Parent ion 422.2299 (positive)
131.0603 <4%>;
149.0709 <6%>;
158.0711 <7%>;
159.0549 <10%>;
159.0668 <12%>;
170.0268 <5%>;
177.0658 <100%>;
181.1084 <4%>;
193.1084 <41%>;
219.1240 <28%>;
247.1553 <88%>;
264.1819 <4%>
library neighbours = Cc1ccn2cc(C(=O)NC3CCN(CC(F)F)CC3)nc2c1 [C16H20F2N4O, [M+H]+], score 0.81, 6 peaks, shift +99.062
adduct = [M+H]+
neutral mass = 421.2226
candidate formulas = C22H27N7O2 (0.0 ppm), C14H28F5N7O2 (+0.4 ppm), C16H32ClF4N5O (-1.3 ppm), C20H37FNO3PS (+2.5 ppm); 44 CHNOPSFCl formulas within 5 ppm
formula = C22H27N7O2
smiles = Cc1nc2c(C(=O)NC3CCCN(c4cc(N5CCOCC5)ncn4)C3)cccc2[nH]1
instrument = Orbitrap ID-X
collision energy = NCE 60%
